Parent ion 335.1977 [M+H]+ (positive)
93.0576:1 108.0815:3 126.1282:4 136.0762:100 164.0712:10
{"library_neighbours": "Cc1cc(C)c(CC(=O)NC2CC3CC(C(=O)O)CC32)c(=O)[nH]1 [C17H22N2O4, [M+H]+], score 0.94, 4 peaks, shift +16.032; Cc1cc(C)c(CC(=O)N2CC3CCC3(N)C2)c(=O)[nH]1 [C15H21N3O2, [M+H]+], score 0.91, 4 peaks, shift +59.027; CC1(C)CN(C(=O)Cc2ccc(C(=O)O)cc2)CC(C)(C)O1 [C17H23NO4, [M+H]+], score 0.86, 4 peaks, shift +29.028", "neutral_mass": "334.1893", "formula": "C18H26N2O4", "fragments": "164.0712 C9H10NO2+; 136.0762 C8H10NO+; 126.1282 C8H16N+; 108.0815 C7H10N+", "rdbe": "7", "smiles": "Cc1cc(C)c(CC(=O)NC(C(=O)O)C2CCCCCC2)c(=O)[nH]1", "name": "2-cycloheptyl-2-[2-(4,6-dimethyl-2-oxo-1,2-dihydropyridin-3-yl)acetamido]acetic acid", "instrument": "Bruker timsTOF Pro 2", "collision_energy": "40 eV", "ccs": "186.1"}
